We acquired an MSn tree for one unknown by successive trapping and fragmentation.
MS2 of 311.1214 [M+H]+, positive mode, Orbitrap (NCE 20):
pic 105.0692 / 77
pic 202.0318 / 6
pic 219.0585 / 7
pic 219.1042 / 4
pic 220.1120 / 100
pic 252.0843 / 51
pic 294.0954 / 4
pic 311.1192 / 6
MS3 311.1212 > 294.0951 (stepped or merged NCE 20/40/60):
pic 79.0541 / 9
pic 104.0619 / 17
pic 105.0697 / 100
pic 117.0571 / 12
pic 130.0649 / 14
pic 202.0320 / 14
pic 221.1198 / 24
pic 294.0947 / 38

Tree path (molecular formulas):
C18H19N2OS+ -(H3N)-> C18H16NOS+
Formula: C18H18N2OS
Smiles: c12ccccc1c(SCC(N)=O)cn2Cc1ccccc1C
